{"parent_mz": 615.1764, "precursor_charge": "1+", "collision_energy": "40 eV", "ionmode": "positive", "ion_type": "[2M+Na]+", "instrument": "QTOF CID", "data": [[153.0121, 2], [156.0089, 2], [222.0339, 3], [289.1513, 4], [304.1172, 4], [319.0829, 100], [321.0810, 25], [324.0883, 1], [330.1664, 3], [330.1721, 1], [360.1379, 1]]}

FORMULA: C14H17ClN2O3
RDBE: 7
SMILES: Cc1cc(C(=O)N2CCCC(O)(C(N)=O)C2)ccc1Cl
